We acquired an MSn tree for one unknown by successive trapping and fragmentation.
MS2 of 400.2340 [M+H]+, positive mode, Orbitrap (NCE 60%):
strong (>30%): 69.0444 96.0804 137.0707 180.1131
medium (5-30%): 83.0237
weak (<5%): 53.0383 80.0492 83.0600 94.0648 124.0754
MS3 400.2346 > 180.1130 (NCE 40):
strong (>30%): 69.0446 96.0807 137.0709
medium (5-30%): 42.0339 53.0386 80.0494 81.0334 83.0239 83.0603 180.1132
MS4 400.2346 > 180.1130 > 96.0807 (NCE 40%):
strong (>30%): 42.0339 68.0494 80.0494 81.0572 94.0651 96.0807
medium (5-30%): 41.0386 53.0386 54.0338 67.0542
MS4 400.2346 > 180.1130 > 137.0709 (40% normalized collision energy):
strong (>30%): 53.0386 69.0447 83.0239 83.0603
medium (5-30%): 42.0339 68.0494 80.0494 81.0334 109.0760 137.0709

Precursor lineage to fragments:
C21H30N5O3+ -(C12H16N2O2)-> C9H14N3O+ -(C3H4N2O)-> C6H10N+
C21H30N5O3+ -(C12H16N2O2)-> C9H14N3O+ -(C2H5N)-> C7H9N2O+
1. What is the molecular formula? C21H29N5O3
2. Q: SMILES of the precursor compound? Cc1noc(C2CCN(CC(=O)Nc3ccccc3C(=O)NCC(C)C)CC2)n1
